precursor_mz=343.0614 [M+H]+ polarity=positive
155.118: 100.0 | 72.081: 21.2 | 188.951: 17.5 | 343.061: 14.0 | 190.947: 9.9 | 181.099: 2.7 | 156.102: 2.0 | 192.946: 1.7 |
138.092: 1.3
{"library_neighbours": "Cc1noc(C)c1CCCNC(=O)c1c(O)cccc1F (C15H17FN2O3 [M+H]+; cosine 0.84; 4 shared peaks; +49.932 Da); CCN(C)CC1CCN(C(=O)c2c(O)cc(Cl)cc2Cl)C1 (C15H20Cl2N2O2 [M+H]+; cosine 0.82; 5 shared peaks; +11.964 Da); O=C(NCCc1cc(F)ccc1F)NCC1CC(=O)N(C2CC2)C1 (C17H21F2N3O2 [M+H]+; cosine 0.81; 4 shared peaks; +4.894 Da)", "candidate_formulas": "C15H16Cl2N2O3 (+1.0 ppm), C12H4F2N10O (+1.1 ppm), C12H12F2N6S2 (+2.4 ppm), C8H10ClF3N8O2 (-7.6 ppm), C11H11F5N4OS (-9.5 ppm); 127 CHNOPSFCl formulas within 10 ppm", "formula": "C15H16Cl2N2O3", "fragments": "188.951 C7H3Cl2O2+; 155.118 C8H15N2O+; 72.081 C4H10N+", "groups": "amide; lactam; phenol; benzene ring; aryl chloride", "smiles": "O=C(NCC1CC(=O)N(C2CC2)C1)c1c(O)cc(Cl)cc1Cl", "instrument": "Bruker timsTOF Pro 2", "collision_energy": "20 eV", "ccs": "174.2"}
